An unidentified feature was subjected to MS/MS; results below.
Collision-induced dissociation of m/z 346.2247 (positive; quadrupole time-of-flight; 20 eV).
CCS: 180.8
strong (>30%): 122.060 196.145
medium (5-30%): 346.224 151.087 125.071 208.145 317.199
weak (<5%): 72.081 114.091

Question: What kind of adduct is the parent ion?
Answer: [M+H]+
Question: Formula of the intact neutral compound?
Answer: C18H27N5O2
Question: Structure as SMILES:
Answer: CCN1CCOC(CNCc2ccc(OC)nc2)C1c1ccnn1C
Question: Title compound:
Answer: {[(2S,3S)-4-ethyl-3-(1-methyl-1H-pyrazol-5-yl)morpholin-2-yl]methyl}[(6-methoxypyridin-3-yl)methyl]amine
